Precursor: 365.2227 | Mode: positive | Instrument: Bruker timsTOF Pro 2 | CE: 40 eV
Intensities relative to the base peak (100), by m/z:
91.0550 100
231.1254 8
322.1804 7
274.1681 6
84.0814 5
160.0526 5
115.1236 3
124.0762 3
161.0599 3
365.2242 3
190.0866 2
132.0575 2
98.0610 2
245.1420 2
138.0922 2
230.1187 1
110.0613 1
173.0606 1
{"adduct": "[M+H]+", "formula": "C23H28N2O2", "smiles": "CN1CC(CN(C)C(=O)C2CC2c2ccc(OCc3ccccc3)cc2)C1"}
